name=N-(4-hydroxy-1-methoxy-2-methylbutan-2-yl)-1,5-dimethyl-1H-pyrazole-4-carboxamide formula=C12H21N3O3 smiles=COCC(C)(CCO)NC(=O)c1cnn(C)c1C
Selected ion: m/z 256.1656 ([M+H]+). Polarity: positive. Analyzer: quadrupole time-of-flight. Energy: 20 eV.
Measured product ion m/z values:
84.082 4 C5H10N+;
85.066 3 C5H9O+;
99.081 5 C6H11O+;
123.056 100 C6H7N2O+;
140.082 13 C6H10N3O+;
155.082 2;
224.140 12 C11H18N3O2+;
238.156 4 C12H20N3O2+;
256.167 6 C12H22N3O3+
Collision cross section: 158.2
